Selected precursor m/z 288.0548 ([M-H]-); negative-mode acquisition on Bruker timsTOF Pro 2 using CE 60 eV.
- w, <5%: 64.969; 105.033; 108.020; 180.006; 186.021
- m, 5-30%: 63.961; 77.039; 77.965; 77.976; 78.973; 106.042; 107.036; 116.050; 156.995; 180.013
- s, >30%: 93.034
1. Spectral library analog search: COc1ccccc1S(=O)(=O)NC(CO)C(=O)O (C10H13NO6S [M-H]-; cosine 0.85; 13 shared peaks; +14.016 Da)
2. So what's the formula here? C11H15NO6S
3. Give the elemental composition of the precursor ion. C11H14NO6S-
4. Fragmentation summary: 156.995 C6H5O3S-, 106.042 C7H6O-, 105.033 C7H5O-, 93.034 C6H5O-, 78.973 HNO2S-, 77.965 NO2S-, 77.039 C6H5-, 63.961 O2S-
5. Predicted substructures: carboxylic acid; methoxy; sulfonamide; benzene ring
6. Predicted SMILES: COCC(NS(=O)(=O)c1ccccc1OC)C(=O)O
7. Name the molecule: 3-methoxy-2-(2-methoxybenzenesulfonamido)propanoic acid
